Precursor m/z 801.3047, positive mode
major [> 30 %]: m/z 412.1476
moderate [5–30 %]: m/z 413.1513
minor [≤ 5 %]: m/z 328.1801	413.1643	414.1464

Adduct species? [2M+Na]+
Formula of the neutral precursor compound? C20H24FN3O2S
MS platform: Bruker timsTOF Pro 2
Which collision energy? 20 eV
CCS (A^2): 270.3
